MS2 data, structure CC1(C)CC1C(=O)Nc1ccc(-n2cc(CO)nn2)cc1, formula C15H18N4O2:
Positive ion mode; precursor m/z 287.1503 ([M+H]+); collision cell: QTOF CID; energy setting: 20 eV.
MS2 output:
{"mz": [97.0651, 143.0624, 145.0766, 171.0569, 241.1341, 287.1511],
 "RelativeIntensity": [87, 13, 90, 14, 100, 60],
 "label": ["C6H9O+", "C9H7N2+", "", "", "", "C15H19N4O2+"]}
CCS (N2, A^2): 179.3
